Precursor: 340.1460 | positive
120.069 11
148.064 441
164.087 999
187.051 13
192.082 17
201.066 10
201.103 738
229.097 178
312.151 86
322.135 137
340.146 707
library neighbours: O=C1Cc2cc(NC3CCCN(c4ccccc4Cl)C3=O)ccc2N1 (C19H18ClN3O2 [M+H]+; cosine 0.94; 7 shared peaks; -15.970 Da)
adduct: [M+H]+
neutral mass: 339.1383
candidate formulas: C19H18FN3O2 (+1.2 ppm), C14H21F4N3S (-1.5 ppm), C11H22F5N3OS (-4.9 ppm), C14H24F2NO4P (-7.0 ppm); 48 CHNOPSFCl formulas within 10 ppm
formula: C19H18FN3O2
precursor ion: C19H19FN3O2+
rdbe: 12
smiles: O=C1Cc2cc(NC3CCCN(c4cccc(F)c4)C3=O)ccc2N1
name: 5-{[1-(3-fluorophenyl)-2-oxopiperidin-3-yl]amino}-2,3-dihydro-1H-indol-2-one
instrument: Bruker timsTOF Pro 2
collision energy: 20 eV
ccs: 187.8
